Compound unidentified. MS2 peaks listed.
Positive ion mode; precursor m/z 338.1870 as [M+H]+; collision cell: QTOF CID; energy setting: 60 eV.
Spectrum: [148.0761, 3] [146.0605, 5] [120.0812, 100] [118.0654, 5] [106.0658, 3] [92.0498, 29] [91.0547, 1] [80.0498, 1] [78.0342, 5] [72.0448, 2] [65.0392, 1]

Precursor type [M+H]+; M(neutral) = 338.1870 - 1.0073 = 337.1797 Da.
Candidates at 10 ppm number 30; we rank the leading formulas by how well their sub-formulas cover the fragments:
C18H28NO3P -2.8 ppm, 100%
C17H24FN3O3 -1.3 ppm, 99%
C20H23N3O2 +2.1 ppm, 99%
Equal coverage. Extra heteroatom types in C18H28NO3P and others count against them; C20H23N3O2 stands (+2.1 ppm, RDBE 11).
Can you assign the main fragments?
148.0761 C9H10NO+, loss of C11H14N2O
146.0605 C9H8NO+, loss of C11H16N2O
120.0812 C8H10N+, loss of C12H14N2O2
118.0654 C8H8N+, loss of C12H16N2O2
92.0498 C6H6N+, loss of C14H18N2O2
78.0342 C5H4N+, loss of C15H20N2O2
The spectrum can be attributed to N,N-dimethyl-1-[4-(pyridin-2-yl)butanoyl]-2,3-dihydro-1H-indole-5-carboxamide, C20H23N3O2, CN(C)C(=O)c1ccc2c(c1)CCN2C(=O)CCCc1ccccn1.
